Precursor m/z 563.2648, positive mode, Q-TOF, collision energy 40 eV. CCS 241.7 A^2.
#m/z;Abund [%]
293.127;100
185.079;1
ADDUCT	[2M+Na]+
FORMULA	C16H18N2O2
